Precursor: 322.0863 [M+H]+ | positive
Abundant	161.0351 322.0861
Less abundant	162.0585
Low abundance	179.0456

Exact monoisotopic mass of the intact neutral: 321.0783. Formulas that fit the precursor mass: C14H15N3O4S (+2.2 ppm), C9H15F4N3O3S (+6.2 ppm), C14H18ClF2NOS (+7.6 ppm), C18H7N7 (+8.5 ppm); 72 CHNOPSFCl formulas within 10 ppm. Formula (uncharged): C14H15N3O4S. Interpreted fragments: 162.0585 C6H12NO2S+; 161.0351 C8H5N2O2+. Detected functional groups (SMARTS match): amide, sulfone, pyrrolidine, furan, pyrazole. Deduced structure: O=C(c1cc(-c2ccco2)[nH]n1)N1CC2CCS(=O)(=O)C2C1. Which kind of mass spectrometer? Bruker timsTOF Pro 2. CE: 20 eV. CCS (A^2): 245.6.
